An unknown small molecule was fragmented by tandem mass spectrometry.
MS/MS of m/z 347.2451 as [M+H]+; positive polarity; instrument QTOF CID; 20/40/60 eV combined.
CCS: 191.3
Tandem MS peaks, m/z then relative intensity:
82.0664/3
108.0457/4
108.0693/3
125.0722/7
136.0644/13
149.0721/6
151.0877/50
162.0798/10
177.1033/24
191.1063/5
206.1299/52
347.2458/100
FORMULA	C19H30N4O2
GROUPS	amide; methoxy; tertiary amine; pyridine; piperidine; piperazine
SMILES	COc1ccc(N2CCN(CC(=O)N3CC(C)CC(C)C3)CC2)nc1
